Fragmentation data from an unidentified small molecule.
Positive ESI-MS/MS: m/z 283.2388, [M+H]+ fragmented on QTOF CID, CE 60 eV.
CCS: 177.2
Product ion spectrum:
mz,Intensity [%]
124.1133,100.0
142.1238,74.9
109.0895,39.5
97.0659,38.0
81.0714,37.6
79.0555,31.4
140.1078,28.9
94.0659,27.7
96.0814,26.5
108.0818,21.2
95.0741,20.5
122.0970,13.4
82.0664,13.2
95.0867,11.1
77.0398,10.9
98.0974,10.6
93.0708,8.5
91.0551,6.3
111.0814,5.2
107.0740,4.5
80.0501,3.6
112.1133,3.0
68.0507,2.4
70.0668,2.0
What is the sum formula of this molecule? C16H30N2O2
Write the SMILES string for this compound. CC(O)C1CCN(CC(=O)NC2CCCCC2C)CC1
So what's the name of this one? 2-[4-(1-hydroxyethyl)piperidin-1-yl]-N-(2-methylcyclohexyl)acetamide
